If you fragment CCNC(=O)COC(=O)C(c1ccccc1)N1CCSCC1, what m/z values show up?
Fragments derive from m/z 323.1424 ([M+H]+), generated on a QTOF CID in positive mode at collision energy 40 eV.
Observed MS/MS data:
86.0611=0.11 <C4H8NO+>|91.0555=0.02 <C7H7+>|136.0225=0.13 <C7H6NS+>|164.0537=0.46 <C9H10NS+>|192.0848=1.00 <C11H14NS+>
Collision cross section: 174.8
